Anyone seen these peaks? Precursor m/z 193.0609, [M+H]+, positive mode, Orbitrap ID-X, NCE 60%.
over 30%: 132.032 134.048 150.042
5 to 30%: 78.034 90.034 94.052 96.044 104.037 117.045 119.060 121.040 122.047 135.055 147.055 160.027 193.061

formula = C9H8N2O3
smiles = COc1ccn2ccnc2c1C(=O)O
name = 7-METHOXYIMIDAZO[1,2-A]PYRIDINE-8-CARBOXYLIC ACID
